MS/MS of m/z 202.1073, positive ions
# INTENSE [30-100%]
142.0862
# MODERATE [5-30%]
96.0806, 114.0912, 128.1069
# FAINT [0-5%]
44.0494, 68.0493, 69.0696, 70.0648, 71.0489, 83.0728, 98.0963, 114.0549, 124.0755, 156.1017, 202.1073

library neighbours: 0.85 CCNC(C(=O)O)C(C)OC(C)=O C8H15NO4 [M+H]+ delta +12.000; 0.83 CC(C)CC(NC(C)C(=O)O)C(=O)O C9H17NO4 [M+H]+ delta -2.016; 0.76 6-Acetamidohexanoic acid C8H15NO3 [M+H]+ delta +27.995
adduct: [M+H]+
formula: C9H15NO4
fragments: 142.0862 C7H12NO2+; 128.1069 C7H14NO+; 114.0912 C6H12NO+; 96.0806 C6H10N+; 44.0494 C2H6N+
neutral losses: C2H4O2 (acetic acid) to 142.0862
groups: carboxylic acid; lactam; methoxy
smiles: COC1CCCCN(CC(=O)O)C1=O
instrument: Orbitrap ID-X
collision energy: NCE 30%
